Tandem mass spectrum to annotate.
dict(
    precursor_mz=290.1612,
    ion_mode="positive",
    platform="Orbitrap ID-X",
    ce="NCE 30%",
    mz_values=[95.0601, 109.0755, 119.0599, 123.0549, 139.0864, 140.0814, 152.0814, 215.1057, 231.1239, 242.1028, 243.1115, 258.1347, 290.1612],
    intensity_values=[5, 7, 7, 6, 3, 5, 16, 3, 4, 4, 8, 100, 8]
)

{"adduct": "[M+H]+", "neutral_losses": "CH4O (methanol) to 258.1347", "formula": "C14H19N5O2", "smiles": "Cn1nccc1C1(OC)CN(c2nc(C)cc(OC)n2)C1"}
